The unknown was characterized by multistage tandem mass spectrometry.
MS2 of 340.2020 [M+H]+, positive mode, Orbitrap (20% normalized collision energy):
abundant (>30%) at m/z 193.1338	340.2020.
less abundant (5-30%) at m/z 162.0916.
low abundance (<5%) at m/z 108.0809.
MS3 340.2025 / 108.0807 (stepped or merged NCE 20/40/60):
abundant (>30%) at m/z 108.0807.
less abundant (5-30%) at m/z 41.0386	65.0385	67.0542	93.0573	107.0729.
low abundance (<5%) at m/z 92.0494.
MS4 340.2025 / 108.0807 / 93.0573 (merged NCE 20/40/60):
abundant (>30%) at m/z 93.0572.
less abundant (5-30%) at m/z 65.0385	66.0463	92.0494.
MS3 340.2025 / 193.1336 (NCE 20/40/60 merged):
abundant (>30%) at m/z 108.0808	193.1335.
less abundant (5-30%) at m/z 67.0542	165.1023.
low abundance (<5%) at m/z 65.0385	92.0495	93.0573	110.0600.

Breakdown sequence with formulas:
C20H26N3O2+, minus C13H16N2O2 gives C7H10N+, minus CH3 gives C6H7N+
C20H26N3O2+, minus C9H9NO gives C11H17N2O+
FORMULA: C20H25N3O2
CLASS: Indoles and derivatives / N-alkylindoles
SMILES: c1cc(C)n(CC(=O)NCCCn2ccc3cc(OC)ccc32)c1C
NAME: 2-(2,5-dimethyl-1H-pyrrol-1-yl)-N-[3-(5-methoxy-1H-indol-1-yl)propyl]acetamide
